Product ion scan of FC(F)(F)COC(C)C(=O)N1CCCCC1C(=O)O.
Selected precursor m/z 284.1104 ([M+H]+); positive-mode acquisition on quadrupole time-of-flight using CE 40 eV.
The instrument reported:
strong (>30%): 127.0370 [C4H6F3O+] 84.0808 [C5H10N+]
medium (5-30%): 130.0867 [C6H12NO2+] 83.0103 [C2H2F3+]
weak (<5%): 156.1023 [C8H14NO2+] 82.0653 [C5H8N+] 81.0145 [C2H3F2O+]
CCS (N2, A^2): 152.4
